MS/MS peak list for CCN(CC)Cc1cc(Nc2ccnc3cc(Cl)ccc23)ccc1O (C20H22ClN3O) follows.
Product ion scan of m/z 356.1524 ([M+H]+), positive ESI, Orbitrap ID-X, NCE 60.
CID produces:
mz,intensity,formula
167.073,73,
177.034,112,
179.037,60,C9H8ClN2+
188.026,90,
201.034,55,
202.042,111,
219.092,190,C15H11N2+
220.100,146,C15H12N2+
228.058,104,
238.042,113,C15H9ClN+
240.045,91,
248.094,60,
253.053,72,C15H10ClN2+
254.061,61,
255.068,423,C15H12ClN2+
283.064,999,C16H12ClN2O+
